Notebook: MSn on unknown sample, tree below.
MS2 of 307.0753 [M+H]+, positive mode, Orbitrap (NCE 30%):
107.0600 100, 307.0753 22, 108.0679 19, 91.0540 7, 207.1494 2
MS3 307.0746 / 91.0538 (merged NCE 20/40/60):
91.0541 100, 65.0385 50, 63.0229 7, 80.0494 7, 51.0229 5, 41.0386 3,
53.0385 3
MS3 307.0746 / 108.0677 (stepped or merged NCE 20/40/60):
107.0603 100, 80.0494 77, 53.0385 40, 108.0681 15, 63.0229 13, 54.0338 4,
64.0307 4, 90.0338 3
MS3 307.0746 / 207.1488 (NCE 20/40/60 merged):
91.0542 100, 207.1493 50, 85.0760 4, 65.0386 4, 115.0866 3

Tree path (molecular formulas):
C14H15N2O4S+, minus C7H8N2O4S gives C7H7+
C14H15N2O4S+, minus C8H7O4S gives C6H8N2+
Formula	C14H14N2O4S
Smiles	C1COc2cc(S(=O)(=O)Nc3ccc(N)cc3)ccc2O1
